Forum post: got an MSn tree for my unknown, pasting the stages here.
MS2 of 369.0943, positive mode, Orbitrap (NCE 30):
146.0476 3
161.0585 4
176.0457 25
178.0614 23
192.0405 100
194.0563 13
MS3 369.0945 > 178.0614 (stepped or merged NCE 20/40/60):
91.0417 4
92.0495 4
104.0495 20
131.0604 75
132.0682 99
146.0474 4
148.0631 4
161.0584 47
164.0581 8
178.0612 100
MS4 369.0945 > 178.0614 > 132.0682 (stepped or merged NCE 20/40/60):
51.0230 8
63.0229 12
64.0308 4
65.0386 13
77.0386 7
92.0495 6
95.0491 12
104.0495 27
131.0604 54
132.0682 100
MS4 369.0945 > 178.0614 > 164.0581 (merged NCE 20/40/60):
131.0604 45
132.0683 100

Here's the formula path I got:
C16H13N6O5+ -(C8H5N3O3)-> C8H8N3O2+ -(NO2)-> C8H8N2+
C16H13N6O5+ -(C8H5N3O3)-> C8H8N3O2+ -(N)-> C8H8N2O2+
Adduct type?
[M+H]+
Neutral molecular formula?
C16H12N6O5
Assigned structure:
c12cc([N+](=O)[O-])ccc1nc(COCc1nc3ccc([N+](=O)[O-])cc3[nH]1)[nH]2
